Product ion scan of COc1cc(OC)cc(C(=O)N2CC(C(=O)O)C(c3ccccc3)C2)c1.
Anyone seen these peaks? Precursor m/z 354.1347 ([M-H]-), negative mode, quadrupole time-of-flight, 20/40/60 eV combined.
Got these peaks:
115.055 31 C9H7-
117.071 738 C9H9-
180.066 567 C9H10NO3-
310.145 80 C19H20NO3-
354.135 999 C20H20NO5-
